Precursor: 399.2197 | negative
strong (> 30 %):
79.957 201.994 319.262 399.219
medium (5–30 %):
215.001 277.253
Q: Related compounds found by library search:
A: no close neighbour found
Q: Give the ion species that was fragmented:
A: [M-H]-
Q: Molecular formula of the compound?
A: C21H36O5S
Q: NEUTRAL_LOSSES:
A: O3S (sulfur trioxide) to 319.262
Q: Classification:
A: Organic acids and derivatives > Organic sulfuric acids and derivatives > Arylsulfates
Q: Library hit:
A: Panosialin wA
Q: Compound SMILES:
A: CC(C)CCCCCCCCCCCCc1cc(O)cc(OS(=O)(=O)O)c1
Q: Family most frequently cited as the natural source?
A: Streptomycetaceae
Q: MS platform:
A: Orbitrap ID-X
Q: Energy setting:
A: 60% (normalized)
